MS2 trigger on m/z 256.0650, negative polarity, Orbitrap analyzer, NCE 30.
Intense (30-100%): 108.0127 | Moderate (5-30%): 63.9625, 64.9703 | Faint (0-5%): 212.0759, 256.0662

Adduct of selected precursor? [M-H]-. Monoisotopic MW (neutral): 257.0722. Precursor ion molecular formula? C11H14NO4S-. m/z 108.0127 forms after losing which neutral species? C9H8O2. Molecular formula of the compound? C11H15NO4S. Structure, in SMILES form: Cc1cc(C(=O)O)cc(S(=O)(=O)N(C)C)c1C.
